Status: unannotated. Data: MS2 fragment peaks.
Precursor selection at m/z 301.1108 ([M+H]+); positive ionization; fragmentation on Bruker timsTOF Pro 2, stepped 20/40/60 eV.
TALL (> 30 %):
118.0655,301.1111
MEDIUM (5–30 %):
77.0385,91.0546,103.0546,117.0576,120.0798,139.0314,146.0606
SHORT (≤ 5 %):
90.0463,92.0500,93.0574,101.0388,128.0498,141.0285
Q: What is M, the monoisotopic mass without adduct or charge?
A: 300.1029
Q: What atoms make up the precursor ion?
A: C17H18ClN2O+
Q: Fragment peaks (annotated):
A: 146.0606 C9H8NO+, 139.0314 C8H8Cl+, 120.0798 C8H10N+, 118.0655 C8H8N+, 117.0576 C8H7N+, 103.0546 C8H7+, 91.0546 C7H7+, 77.0385 C6H5+
Q: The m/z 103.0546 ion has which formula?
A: C8H7+
Q: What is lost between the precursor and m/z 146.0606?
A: C8H10ClN
Q: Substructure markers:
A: 91.0546 = benzyl/tropylium; 77.0385 = phenyl
Q: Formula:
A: C17H17ClN2O
Q: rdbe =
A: 10
Q: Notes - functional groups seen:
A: amide, benzene ring, pyridine, aryl chloride
Q: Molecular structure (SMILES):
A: O=C(NCCc1cccc(Cl)c1)C1CC1c1cccnc1
